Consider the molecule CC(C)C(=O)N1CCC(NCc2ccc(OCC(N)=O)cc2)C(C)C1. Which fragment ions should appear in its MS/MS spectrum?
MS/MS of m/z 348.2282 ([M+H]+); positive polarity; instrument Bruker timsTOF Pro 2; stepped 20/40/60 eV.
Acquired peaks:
Peak m/z = 107.050, 164.071, 77.039
norm. int. = 100, 99, 4
label = C7H7O+, C9H10NO2+, C6H5+
